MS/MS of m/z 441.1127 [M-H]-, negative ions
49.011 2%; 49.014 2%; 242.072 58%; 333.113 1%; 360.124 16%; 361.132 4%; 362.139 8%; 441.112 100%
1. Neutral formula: C23H18N6O2S
2. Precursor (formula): C23H17N6O2S-
3. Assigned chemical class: Organoheterocyclic compounds > Diazines > Pyrimidines and pyrimidine derivatives
4. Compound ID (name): CDK2 inhibitor 73
5. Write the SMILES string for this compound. NS(=O)(=O)c1ccc(Nc2nc(-c3cccc(-c4ccccc4)c3)c3[nH]cnc3n2)cc1
6. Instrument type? Orbitrap ID-X
7. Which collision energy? stepped or merged NCE 20/60
